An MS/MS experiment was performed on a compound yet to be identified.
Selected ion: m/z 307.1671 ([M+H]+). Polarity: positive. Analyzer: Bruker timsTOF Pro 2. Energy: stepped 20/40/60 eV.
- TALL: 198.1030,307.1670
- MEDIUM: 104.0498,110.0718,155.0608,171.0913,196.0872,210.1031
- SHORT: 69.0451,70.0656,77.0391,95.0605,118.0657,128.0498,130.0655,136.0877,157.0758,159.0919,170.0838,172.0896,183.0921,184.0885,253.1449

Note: [M+H]+ assumed; M = 307.1671 - 1.0073 = 306.1598 Da.
24 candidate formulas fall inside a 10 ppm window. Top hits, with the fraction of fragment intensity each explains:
C17H18N6 +1.7 ppm, 95%
C14H19FN6O -2.0 ppm, 87%
C9H22N8O2S +3.9 ppm, 83%
C14H22N6S -9.3 ppm, 84%
C10H23N6O3P +9.5 ppm, 70%
Formula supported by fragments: C17H18N6, +1.7 ppm, RDBE 12.
Fragment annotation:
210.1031 C13H12N3+, loss of C4H7N3
198.1030 C12H12N3+, loss of C5H7N3
196.0872 C12H10N3+, loss of C5H9N3
155.0608 C10H7N2+, loss of C7H12N4
110.0718 C5H8N3+, loss of C12H11N3
Portions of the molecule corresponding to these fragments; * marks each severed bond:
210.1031 *CCN(C*)c1ccnc(-c2ccccc2)n1
155.0608 *c1ccnc(-c2ccccc2)n1
Result: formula C17H18N6, SMILES n1nc2n(c1CC)CCN(c1ccnc(-c3ccccc3)n1)C2
